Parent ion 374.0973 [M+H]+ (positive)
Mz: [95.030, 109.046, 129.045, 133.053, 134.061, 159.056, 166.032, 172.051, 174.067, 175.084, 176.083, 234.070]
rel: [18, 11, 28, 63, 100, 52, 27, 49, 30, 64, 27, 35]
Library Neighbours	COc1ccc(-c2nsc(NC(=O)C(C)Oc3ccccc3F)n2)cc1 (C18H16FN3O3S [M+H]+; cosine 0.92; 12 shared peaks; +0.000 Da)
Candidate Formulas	C18H16FN3O3S (+1.0 ppm), C14H20F4NO2PS (+3.1 ppm), C11H21FN3O6PS (+7.4 ppm); 128 CHNOPSFCl formulas within 10 ppm
Formula	C18H16FN3O3S
Diagnostic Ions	109.046 = fluorobenzyl
Smiles	c1cc(OC(C)C(=O)Nc2nc(-c3ccc(OC)cc3)ns2)ccc1F
Instrument	Bruker timsTOF Pro 2
Collision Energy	60 eV
Ccs	192.0
